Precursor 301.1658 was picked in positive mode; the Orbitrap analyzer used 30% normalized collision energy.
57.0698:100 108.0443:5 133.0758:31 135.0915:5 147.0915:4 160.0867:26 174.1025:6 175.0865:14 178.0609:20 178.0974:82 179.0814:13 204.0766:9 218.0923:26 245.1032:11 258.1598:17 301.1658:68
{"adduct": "[M+H]+", "neutral_mass": "300.1586", "formula": "C16H20N4O2", "fragments": "178.0974 C9H12N3O+; 133.0758 C8H9N2+; 57.0698 C4H9+", "groups": "amide; pyrimidine", "smiles": "Cc1cc(C(=O)Nc2cc(C(C)(C)C)no2)nc(C2CC2)n1"}
